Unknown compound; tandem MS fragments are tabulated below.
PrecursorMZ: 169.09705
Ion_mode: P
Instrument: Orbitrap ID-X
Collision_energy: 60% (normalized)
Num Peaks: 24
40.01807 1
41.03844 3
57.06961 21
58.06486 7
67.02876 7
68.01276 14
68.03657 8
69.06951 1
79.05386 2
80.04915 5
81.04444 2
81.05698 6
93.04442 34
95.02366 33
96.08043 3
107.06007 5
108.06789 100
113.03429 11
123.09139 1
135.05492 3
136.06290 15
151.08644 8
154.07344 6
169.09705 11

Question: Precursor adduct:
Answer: [M+H]+
Question: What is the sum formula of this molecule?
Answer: C8H12N2O2
Question: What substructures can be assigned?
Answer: carboxylic acid; imidazole
Question: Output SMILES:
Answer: CC(C)(C)c1[nH]cnc1C(=O)O
